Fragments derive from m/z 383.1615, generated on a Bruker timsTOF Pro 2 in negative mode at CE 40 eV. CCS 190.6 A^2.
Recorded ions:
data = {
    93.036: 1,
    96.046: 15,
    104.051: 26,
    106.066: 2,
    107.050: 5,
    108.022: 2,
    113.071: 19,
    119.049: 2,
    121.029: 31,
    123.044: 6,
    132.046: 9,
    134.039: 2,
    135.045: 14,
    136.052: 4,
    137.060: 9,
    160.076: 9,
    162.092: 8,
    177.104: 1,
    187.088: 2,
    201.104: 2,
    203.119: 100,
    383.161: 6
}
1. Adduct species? [M-H]-
2. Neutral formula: C21H24N2O5
3. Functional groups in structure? carboxylic acid, amide, methoxy, tertiary amine, benzene ring
4. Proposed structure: COc1ccc2c(c1)OCCN(C(C)C(=O)NCc1ccc(C(=O)O)cc1)C2
